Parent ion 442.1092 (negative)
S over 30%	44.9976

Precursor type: [M+HCOO]-. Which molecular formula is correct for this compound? C19H24ClNO4S. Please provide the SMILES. Cc1cc(C)c(N(CC(O)COc2ccc(Cl)cc2)S(C)(=O)=O)c(C)c1. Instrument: Orbitrap ID-X. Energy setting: NCE 60%.
